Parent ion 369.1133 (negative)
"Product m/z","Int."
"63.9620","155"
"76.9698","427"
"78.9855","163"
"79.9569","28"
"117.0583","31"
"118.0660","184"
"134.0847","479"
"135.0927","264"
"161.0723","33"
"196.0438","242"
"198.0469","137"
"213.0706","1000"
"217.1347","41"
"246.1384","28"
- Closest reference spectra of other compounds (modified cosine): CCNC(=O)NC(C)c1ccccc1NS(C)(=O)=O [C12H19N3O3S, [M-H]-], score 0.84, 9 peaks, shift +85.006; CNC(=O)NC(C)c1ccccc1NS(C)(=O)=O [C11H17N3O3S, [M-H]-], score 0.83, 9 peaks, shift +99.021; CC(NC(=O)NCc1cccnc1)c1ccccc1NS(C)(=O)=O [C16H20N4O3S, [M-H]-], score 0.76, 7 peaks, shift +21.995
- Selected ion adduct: [M-H]-
- So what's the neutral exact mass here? 370.1199
- Molecular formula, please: C16H22N2O6S
- Structure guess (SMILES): CC(NC(=O)C1(C(=O)O)CCOCC1)c1cccc(NS(C)(=O)=O)c1
- Record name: 4-{[1-(3-methanesulfonamidophenyl)ethyl]carbamoyl}oxane-4-carboxylic acid
- Instrument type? Orbitrap ID-X
- CE: 60% (normalized)
